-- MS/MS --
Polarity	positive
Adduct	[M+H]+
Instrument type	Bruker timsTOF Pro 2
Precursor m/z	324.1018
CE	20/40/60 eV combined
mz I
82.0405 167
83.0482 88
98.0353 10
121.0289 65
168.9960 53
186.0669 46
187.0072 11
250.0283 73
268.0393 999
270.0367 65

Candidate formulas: C14H17N3O4S (+1.7 ppm), C11H15F6NO3 (-3.4 ppm), C15H18NO5P (+7.0 ppm), C12H16F3N3O2S (+9.3 ppm); 63 CHNOPSFCl formulas within 10 ppm
Top-ranked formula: C14H17N3O4S
Write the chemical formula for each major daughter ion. 268.0393 C10H10N3O4S+, 250.0283 C10H8N3O3S+, 168.9960 C7H5O3S+, 121.0289 C7H5O2+, 82.0405 C3H4N3+
Tentative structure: CC(C)(C)n1cc(NS(=O)(=O)c2ccc(C(=O)O)cc2)cn1
